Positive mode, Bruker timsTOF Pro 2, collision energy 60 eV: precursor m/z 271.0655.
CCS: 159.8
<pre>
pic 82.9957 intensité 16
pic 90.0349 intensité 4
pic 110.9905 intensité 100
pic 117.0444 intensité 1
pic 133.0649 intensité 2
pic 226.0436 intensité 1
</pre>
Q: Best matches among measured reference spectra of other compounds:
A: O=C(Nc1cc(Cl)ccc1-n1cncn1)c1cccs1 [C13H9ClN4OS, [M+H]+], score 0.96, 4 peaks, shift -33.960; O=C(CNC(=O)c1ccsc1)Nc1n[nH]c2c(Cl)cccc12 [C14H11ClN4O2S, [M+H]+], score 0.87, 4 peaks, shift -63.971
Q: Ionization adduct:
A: [M+H]+
Q: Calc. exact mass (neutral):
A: 270.0575
Q: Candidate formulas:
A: C10H11FN4O2S (-1.7 ppm), C13H10N4OS (+2.6 ppm), C12H15ClN2OS (-4.2 ppm), C7H12F2N4O3S (-5.9 ppm), C12H14O5S (+7.5 ppm); 33 CHNOPSFCl formulas within 10 ppm
Q: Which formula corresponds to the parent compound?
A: C13H10N4OS
Q: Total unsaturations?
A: 11
Q: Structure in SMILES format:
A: O=C(Nc1ccccc1-n1cncn1)c1cccs1
